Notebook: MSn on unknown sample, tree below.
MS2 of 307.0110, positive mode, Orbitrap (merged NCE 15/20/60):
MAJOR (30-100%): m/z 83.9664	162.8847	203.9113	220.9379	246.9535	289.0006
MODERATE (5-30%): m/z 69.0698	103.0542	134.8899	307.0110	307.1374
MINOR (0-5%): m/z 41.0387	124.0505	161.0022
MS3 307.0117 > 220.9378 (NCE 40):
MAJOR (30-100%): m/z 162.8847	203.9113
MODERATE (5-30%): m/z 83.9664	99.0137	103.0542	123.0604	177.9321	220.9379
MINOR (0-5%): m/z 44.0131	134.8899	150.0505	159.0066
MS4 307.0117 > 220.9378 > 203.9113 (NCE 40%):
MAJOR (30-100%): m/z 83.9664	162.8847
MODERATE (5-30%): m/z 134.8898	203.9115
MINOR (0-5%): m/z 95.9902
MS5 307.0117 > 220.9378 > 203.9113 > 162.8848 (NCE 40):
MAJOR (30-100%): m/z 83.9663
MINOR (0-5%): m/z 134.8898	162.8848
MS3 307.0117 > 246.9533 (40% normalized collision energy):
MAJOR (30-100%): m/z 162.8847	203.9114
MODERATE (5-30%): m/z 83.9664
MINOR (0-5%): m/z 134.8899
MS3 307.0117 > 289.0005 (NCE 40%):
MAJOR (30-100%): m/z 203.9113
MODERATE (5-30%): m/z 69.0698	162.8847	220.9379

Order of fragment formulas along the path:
C10H16BrN2O2S+ -(C5H10O)-> C5H6BrN2OS+ -(H3N)-> C5H3BrNOS+ -(C2H3N)-> C3BrOS+
C10H16BrN2O2S+ -(C3H8O)-> C7H8BrN2OS+
C10H16BrN2O2S+ -(H2O)-> C10H14BrN2OS+
1. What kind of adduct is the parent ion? [M+H]+
2. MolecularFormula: C10H15BrN2O2S
3. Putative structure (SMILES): Cc1nsc(Br)c1C(=O)NC(C)CC(C)O
